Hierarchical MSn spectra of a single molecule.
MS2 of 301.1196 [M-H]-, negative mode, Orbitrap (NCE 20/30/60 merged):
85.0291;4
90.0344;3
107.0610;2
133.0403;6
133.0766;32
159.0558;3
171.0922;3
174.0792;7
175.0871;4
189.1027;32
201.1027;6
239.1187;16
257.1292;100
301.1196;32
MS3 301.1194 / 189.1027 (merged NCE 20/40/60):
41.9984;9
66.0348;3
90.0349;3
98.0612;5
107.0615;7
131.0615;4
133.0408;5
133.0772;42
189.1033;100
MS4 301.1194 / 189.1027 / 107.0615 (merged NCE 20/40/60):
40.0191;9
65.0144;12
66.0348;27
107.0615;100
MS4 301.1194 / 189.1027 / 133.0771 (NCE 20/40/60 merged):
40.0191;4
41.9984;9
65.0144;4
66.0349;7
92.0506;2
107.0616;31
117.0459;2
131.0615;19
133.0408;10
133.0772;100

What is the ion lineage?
C16H17N2O4-, minus C5H4O3 gives C11H13N2O-, minus C5H6O gives C6H7N2-
C16H17N2O4-, minus C5H4O3 gives C11H13N2O-, minus C3H4O gives C8H9N2-
- Proposed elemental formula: C16H18N2O4
- Can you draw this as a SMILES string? O=C1CCCCN1c1cccc(NC(=O)C2(C(=O)O)CC2)c1
